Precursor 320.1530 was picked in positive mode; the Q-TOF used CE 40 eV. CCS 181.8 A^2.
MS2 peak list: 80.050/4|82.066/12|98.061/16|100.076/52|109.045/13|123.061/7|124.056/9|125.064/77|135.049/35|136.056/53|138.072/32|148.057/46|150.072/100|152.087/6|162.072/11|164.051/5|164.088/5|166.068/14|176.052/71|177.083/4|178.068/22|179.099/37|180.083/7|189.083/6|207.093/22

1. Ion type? [M+H]+
2. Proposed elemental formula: C15H18FN5O2
3. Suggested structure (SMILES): Cc1cc(F)ccc1-n1cc(C(=O)NCC2CNCCO2)nn1
4. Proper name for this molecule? 1-(4-fluoro-2-methylphenyl)-N-[(morpholin-2-yl)methyl]-1H-1,2,3-triazole-4-carboxamide
